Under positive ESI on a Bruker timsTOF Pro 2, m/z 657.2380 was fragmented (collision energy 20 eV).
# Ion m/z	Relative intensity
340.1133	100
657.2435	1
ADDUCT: [2M+Na]+
FORMULA: C15H18F3NO3
PRECURSOR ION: C30H36F6N2NaO6+
RDBE: 6
